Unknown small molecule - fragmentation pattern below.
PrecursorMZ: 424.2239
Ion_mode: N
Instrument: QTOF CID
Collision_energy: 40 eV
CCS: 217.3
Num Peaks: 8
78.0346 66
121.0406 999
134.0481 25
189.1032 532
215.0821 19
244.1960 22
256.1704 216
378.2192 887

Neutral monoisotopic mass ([M+HCOO]-): 424.2239 - 44.9982 = 379.2257 Da
33 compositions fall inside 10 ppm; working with C23H29N3O2 (-0.7 ppm; RDBE 11).
Top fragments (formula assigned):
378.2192 C23H28N3O2-, loss of formic acid from the adduct (CH2O2)
256.1704 C17H22NO-, loss of C7H8N2O3
189.1032 C11H13N2O-, loss of C13H17NO3
121.0406 C6H5N2O-, loss of C18H25NO3
78.0346 C5H4N-, loss of C19H26N2O4
Possible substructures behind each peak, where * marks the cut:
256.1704 *CCC(CC*)C(=O)NC(C)c1ccc(C(C)C)cc1
189.1032 *C1CCN(C(=O)c2ccncc2)CC1
121.0406 *N(*)C(=O)c1ccncc1
78.0346 *c1ccncc1
ID: CC(C)c1ccc(C(C)NC(=O)C2CCN(C(=O)c3ccncc3)CC2)cc1  FORMULA: C23H29N3O2
